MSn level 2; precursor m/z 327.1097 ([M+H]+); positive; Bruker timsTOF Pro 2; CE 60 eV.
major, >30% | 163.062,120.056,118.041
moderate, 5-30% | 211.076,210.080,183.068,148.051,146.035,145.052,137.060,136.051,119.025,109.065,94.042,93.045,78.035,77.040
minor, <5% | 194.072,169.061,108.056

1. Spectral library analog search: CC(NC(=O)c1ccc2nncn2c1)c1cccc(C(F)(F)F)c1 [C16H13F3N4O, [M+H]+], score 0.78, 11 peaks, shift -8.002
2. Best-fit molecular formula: C16H14N4O4
3. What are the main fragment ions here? 163.062 C7H7N4O+, 146.035 C7H4N3O+, 145.052 C7H5N4+, 137.060 C8H9O2+, 120.056 C6H6N3+, 118.041 C6H4N3+, 109.065 C7H9O+, 77.040 C6H5+
4. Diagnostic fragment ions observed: 77.040 = phenyl
5. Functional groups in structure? carboxylic acid; amide; methoxy; benzene ring; pyridine
6. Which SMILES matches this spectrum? COc1ccc(C(NC(=O)c2ccc3nncn3c2)C(=O)O)cc1
